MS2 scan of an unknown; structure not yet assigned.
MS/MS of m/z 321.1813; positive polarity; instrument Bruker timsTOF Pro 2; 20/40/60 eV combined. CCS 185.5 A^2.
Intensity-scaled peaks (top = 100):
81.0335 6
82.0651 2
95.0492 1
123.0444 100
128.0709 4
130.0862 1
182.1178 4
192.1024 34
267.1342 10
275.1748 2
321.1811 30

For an [M+H]+ ion, the uncharged species has mass 321.1813 - 1.0073 = 320.1740 Da.
My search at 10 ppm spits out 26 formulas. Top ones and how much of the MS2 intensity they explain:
C10H24N8O2S -0.8 ppm, 99%
C17H24N2O4 +1.3 ppm, 100%
C10H21FN8O3 +6.1 ppm, 100%
C8H23F3N8S +6.8 ppm, 83%
C13H20N8O2 +9.7 ppm, 92%
Coverage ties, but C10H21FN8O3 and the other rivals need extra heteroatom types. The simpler C17H24N2O4 is right (+1.3 ppm; RDBE 7).
Annotated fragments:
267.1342 C13H19N2O4+, loss of C4H6
192.1024 C11H14NO2+, loss of C6H11NO2
182.1178 C10H16NO2+, loss of C7H9NO2
128.0709 C6H10NO2+, loss of C11H15NO2
123.0444 C7H7O2+, loss of C10H18N2O2
81.0335 C5H5O+, loss of C12H20N2O3
The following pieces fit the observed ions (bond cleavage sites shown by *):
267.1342 *N(CC(=O)O)C1CC(NC(=O)c2cc(C)oc2C)C1
192.1024 *C1CC(NC(=O)c2cc(C)oc2C)C1
182.1178 *C1CC(N(CC(=O)O)CC2CC2)C1
128.0709 *N(CC(=O)O)CC1CC1
Spectrum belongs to 2-[(cyclopropylmethyl)[3-(2,5-dimethylfuran-3-amido)cyclobutyl]amino]acetic acid (C17H24N2O4); structure given as Cc1cc(C(=O)NC2CC(N(CC(=O)O)CC3CC3)C2)c(C)o1.
